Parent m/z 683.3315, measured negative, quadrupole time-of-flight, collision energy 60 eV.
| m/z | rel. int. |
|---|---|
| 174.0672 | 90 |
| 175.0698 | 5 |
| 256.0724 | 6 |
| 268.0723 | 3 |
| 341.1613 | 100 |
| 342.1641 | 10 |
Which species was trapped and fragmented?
[2M-H]-
Predicted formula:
C18H22N4O3
Major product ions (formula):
341.1613 C18H21N4O3-, 268.0723 C14H10N3O3-, 256.0724 C13H10N3O3-, 174.0672 C9H8N3O-
Double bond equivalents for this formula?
10
Translate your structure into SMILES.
CC(C)CN1CC(C(=O)NCc2nc3ccccc3c(=O)[nH]2)CC1=O
